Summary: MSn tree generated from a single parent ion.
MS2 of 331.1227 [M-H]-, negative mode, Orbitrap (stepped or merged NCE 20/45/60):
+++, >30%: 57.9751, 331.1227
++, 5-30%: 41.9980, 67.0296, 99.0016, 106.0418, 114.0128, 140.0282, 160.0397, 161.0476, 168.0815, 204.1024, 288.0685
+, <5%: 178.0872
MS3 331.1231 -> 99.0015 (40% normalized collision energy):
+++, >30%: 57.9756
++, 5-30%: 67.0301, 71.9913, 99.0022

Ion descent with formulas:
C16H19N4O2S- -(C13H16N2O2)-> C3H3N2S-
Question: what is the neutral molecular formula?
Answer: C16H20N4O2S
Question: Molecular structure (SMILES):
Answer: Cc1nnc(N2CC(NC(=O)c3ccc(OC(C)C)cc3)C2)s1
